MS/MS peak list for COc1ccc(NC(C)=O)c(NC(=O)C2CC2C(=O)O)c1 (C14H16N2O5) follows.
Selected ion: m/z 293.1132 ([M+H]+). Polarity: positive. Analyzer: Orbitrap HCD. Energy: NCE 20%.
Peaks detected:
M/Z        Int. (%)   Annotation
113.0233   18         C5H5O3+
139.0866   23         C7H11N2O+
163.0866   58         C9H11N2O+
181.0972   19         C9H13N2O2+
187.0866   6          C11H11N2O+
205.0971   3          C11H13N2O2+
215.0816   17         C12H11N2O2+
233.0922   100        C12H13N2O3+
251.1027   99         C12H15N2O4+
